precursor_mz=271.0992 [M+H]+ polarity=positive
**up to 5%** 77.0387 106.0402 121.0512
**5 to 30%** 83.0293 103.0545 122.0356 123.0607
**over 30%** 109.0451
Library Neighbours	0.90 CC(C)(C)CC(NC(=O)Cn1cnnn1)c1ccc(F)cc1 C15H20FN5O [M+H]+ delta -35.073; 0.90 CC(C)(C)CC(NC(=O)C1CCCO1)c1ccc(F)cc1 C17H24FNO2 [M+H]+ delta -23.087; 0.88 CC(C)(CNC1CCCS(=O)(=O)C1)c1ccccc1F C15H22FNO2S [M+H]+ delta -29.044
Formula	C14H11FN4O
Diagnostic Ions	109.0451 = fluorobenzyl; 77.0387 = phenyl
Groups	benzene ring; aryl fluoride
Name	2-{5-[2-(4-fluorophenyl)ethyl]-1,2,4-oxadiazol-3-yl}pyrazine
Smiles	c1(CCc2ccc(F)cc2)nc(-c2cnccn2)no1
Instrument	Bruker timsTOF Pro 2
Collision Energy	40 eV
Ccs	156.5
